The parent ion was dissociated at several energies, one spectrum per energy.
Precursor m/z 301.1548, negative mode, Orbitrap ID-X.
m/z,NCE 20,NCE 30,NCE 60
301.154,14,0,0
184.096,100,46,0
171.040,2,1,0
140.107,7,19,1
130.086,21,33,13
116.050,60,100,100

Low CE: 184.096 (C9H14NO3-) most intense. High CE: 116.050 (C8H6N-) most intense.
{"adduct": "[M-H]-", "fragments": "184.096 C9H14NO3-; 140.107 C8H14NO-; 130.086 C6H12NO2-; 116.050 C8H6N-", "formula": "C17H22N2O3", "class": "Organic acids and derivatives > Carboxylic acids and derivatives > Amino acids, peptides, and analogues", "smiles": "CC(C)CC(NC(=O)CCn1ccc2ccccc21)C(=O)O"}
